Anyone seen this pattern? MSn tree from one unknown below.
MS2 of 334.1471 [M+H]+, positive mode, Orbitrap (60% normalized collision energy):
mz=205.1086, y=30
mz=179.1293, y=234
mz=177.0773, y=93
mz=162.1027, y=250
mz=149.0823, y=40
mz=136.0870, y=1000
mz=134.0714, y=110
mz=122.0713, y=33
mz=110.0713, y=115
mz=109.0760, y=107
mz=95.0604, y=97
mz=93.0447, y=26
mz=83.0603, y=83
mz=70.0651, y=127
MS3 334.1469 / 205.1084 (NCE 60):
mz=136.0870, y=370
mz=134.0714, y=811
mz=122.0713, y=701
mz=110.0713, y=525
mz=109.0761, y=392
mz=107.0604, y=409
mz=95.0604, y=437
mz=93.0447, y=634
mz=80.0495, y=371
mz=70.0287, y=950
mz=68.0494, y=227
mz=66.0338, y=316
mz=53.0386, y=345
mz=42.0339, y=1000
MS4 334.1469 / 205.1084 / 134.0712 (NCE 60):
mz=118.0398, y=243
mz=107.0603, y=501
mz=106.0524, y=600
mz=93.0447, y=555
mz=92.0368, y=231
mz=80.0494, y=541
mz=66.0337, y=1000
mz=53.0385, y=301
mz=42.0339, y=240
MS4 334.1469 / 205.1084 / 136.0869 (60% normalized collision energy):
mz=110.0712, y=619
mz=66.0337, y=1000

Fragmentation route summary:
C16H18F2N5O+, minus C6H5F2N gives C10H13N4O+, minus C3H5NO gives C7H8N3+
C16H18F2N5O+, minus C6H5F2N gives C10H13N4O+, minus C3H3NO gives C7H10N3+
1. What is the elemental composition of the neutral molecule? C16H17F2N5O
2. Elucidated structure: Cc1ccc(N2CCN(C(=O)Nc3cc(F)cc(F)c3)CC2)nn1
